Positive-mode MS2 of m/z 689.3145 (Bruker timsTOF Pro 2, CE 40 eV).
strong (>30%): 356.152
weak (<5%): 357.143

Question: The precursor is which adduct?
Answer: [2M+Na]+
Question: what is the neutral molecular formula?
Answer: C16H23N5OS
Question: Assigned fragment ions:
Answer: 356.152 C16H23N5NaOS+
